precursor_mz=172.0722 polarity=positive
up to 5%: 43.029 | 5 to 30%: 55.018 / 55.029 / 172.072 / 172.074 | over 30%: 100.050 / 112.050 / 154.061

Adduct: [M+H]+
Candidate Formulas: C6H9N3O3 (+3.1 ppm), C4H11F2N3S (+4.4 ppm)
Formula: C6H9N3O3
Fragments: 154.061 C6H8N3O2+, 112.050 C4H6N3O+, 100.050 C3H6N3O+, 55.018 C3H3O+
Neutral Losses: H2O (water) to 154.061, C2H4O2 (acetic acid) to 112.050
Groups: carboxylic acid
Smiles: O=C(O)CCn1ncn(C)c1=O
Instrument: Orbitrap ID-X
Collision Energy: stepped or merged NCE 15/20/60
